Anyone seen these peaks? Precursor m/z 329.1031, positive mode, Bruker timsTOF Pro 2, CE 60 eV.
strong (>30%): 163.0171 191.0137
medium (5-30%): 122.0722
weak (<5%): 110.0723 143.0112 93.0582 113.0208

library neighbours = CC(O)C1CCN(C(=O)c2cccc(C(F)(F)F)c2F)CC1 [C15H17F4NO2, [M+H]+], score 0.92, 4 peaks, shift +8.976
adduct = [M+H]+
candidate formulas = C14H12F4N4O (+3.4 ppm), C9H21N4O5PS (-3.7 ppm), C13H20ClF3N2S (-9.0 ppm); 69 CHNOPSFCl formulas within 10 ppm
formula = C14H12F4N4O
precursor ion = C14H13F4N4O+
fragments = 163.0171 C7H3F4+
groups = amide, benzene ring, trifluoromethyl, aryl fluoride
smiles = Fc1ccc(C(=O)NCc2nnc3n2CCC3)cc1C(F)(F)F
